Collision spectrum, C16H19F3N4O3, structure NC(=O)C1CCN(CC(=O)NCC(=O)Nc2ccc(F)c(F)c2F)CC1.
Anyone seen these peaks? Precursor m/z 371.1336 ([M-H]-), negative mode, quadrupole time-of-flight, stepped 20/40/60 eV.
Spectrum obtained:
86.004	4
106.010	5
127.088	12	C6H11N2O-
146.023	37	C6H3F3N-
154.011	100	C7H2F2NO-
156.027	20
169.021	4
183.038	29	C8H5F2N2O-
203.044	15	C8H6F3N2O-
223.032	8	C10H5F2N2O2-
224.101	10
351.127	34	C16H17F2N4O3-
371.134	93	C16H18F3N4O3-
CCS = 180.7
